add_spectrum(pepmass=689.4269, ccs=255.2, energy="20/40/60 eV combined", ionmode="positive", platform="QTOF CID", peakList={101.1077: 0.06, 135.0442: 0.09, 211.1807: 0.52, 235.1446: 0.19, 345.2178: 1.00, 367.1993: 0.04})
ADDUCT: [2M+H]+
FORMULA: C20H28N2O3
FRAGMENTS: 345.2178 C20H29N2O3+, 235.1446 C13H19N2O2+, 211.1807 C12H23N2O+
SMILES: Cc1ccc(O)c(C(=O)N2CCCN(C(=O)CC3CCCC3)CC2)c1
